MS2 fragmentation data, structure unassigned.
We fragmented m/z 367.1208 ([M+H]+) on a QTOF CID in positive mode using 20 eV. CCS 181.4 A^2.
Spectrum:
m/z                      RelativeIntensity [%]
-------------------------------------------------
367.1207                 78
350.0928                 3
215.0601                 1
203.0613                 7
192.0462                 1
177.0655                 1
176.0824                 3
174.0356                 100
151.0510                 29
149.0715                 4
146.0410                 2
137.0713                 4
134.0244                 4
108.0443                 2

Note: [M+H]+ assumed; M = 367.1208 - 1.0073 = 366.1135 Da.
formula_candidates=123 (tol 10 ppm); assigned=C19H15FN4O3; error=+1.9 ppm; rdbe=14
Reading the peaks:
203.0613 C11H8FN2O+, loss of C8H8N2O2
174.0356 C10H5FNO+, loss of C9H11N3O2
149.0715 C8H9N2O+, loss of C11H7FN2O2
137.0713 C7H9N2O+, loss of C12H7FN2O2
Structural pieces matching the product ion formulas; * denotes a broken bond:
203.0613 *CN(*)C(=O)c1cnc2ccc(F)cc2c1
174.0356 *C(=O)c1cnc2ccc(F)cc2c1
149.0715 *c1ncoc1C1C2CC1N(*)C2
Everything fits NC(=O)c1ncoc1C1C2CC1N(C(=O)c1cnc3ccc(F)cc3c1)C2, a C19H15FN4O3 molecule.
